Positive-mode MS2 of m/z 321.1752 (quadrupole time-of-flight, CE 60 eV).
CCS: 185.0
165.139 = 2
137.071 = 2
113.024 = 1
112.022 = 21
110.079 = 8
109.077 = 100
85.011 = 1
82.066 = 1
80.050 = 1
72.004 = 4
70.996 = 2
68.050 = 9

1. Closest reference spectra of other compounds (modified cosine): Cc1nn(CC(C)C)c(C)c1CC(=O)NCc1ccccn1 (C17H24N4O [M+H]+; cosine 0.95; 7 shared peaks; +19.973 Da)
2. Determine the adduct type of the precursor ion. [M+H]+
3. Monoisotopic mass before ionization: 320.1671
4. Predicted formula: C16H24N4OS
5. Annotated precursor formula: C16H25N4OS+
6. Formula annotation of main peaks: 112.022 C5H6NS+; 109.077 C6H9N2+
7. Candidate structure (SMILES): Cc1csc(CNC(=O)Cc2c(C)nn(CC(C)C)c2C)n1
